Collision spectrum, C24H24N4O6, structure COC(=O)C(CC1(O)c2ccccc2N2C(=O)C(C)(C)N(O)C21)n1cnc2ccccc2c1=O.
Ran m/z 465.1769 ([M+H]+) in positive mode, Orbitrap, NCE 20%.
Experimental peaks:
{255.1131, 100} [C15H15N2O2+]; {397.1298, 90} [C23H17N4O3+]; {283.1082, 19} [C16H15N2O3+]; {341.1034, 14} [C20H13N4O2+]; {301.1188, 12} [C16H17N2O4+]; {213.1026, 11} [C13H13N2O+]; {284.1162, 11}; {147.0555, 6} [C8H7N2O+]; {430.1639, 5} [C24H22N4O4+]; {429.1549, 4} [C24H21N4O4+].
